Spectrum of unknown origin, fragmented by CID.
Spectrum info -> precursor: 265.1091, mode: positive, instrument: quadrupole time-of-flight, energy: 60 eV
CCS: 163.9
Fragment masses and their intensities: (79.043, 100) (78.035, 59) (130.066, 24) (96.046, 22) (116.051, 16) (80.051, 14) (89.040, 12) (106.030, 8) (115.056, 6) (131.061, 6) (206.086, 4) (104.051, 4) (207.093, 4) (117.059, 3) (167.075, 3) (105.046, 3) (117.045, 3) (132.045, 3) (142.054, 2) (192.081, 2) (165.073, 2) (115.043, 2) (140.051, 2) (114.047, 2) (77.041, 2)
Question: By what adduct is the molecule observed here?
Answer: [M+H]+
Question: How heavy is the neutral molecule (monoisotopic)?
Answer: 264.1011
Question: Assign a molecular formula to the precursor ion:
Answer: C15H13N4O+
Question: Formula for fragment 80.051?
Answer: C5H6N+
Question: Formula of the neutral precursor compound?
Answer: C15H12N4O
Question: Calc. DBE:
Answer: 12
Question: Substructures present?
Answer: amide; benzene ring; pyridine; pyrazole
Question: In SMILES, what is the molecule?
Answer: O=C(Nc1cccc(-c2ccn[nH]2)c1)c1ccncc1
